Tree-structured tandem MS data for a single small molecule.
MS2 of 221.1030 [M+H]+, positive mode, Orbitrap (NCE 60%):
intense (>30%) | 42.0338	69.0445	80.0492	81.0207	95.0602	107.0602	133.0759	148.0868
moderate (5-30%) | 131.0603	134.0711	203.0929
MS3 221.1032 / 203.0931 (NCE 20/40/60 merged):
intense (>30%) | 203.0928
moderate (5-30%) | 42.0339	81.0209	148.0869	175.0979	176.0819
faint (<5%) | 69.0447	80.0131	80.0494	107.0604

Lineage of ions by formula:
C10H13N4O2+, minus H2O gives C10H11N4O+
Q: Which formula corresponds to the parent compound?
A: C10H12N4O2
Q: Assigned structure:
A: Cc1nn(C)c(-n2cc(C)cn2)c1C(=O)O
